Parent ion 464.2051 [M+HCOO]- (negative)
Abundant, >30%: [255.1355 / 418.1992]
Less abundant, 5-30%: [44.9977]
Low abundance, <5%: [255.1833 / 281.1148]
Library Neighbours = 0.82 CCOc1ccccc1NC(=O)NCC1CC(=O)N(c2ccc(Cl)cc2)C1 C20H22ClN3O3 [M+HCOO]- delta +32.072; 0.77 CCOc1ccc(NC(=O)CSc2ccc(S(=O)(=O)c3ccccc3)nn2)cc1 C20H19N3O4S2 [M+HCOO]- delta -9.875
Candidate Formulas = C22H25N7O2 (-0.2 ppm), C17H33F4N3S2 (+4.0 ppm), C20H30N5O3P (-4.1 ppm); 55 CHNOPSFCl formulas within 5 ppm
Formula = C22H25N7O2
Fragments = 418.1992 C22H24N7O2-
Smiles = CCOc1ccccc1NC(=O)N1CCN(c2ccc(Nc3cccnc3)nn2)CC1
Instrument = Orbitrap ID-X
Collision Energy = NCE 15
